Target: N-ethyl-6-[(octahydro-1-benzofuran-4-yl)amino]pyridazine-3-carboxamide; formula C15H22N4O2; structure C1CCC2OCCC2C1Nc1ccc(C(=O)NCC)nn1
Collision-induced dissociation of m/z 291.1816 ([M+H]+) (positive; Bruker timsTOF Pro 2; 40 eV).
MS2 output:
67.0550	9
77.0393	18
79.0546	100
81.0703	56
91.0549	30
94.0407	24
95.0864	48
96.0564	22
97.1021	10
105.0708	13
107.0864	41
121.0514	13
122.0358	55
125.0971	35
149.0834	7
167.0937	91
178.0616	6
245.1411	8
246.1239	43
291.1828	15
CCS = 175.2
